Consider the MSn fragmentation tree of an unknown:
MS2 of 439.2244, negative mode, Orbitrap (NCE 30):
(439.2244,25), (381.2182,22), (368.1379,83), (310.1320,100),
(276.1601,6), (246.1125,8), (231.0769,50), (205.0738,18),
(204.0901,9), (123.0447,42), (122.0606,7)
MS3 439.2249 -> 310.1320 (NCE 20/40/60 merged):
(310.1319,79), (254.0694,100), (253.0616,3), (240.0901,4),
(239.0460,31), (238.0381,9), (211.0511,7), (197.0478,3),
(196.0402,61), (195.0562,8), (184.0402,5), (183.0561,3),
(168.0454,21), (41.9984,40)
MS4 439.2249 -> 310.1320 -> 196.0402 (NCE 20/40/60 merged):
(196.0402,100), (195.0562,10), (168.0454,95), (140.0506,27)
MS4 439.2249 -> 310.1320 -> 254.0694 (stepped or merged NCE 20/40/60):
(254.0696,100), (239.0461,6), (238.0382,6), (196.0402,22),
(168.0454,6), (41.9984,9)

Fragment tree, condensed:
C25H31N2O5- -(C7H13O2)-> C18H18N2O3- -(C4H8)-> C14H10N2O3-
Adduct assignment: [M-H]-
Molecular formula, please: C25H32N2O5
SMILES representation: COc1cccc(OCC(=O)Nc2ccc3c(c2)N(CCC(C)C)C(=O)C(C)(C)CO3)c1
